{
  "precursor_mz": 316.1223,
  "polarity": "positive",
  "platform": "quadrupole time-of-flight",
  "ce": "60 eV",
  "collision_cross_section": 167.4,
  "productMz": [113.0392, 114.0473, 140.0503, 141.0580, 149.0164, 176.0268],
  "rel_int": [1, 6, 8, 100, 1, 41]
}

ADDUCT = [M+H]+
NEUTRAL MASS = 315.1138
CANDIDATE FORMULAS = C10H20F2N3O4P (-2.9 ppm), C11H20ClF2N3O3 (-3.5 ppm), C17H18ClN3O (+3.8 ppm), C12H23F2NO2S2 (+3.8 ppm), C20H14FN3 (-6.8 ppm); 39 CHNOPSFCl formulas within 10 ppm
FORMULA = C17H18ClN3O
PRECURSOR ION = C17H19ClN3O+
NAME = (4aR,7aS)-1-[(7-chloroquinolin-8-yl)methyl]-octahydro-1H-pyrrolo[3,4-b]pyridin-5-one
SMILES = O=C1NCC2C1CCCN2Cc1c(Cl)ccc2cccnc12
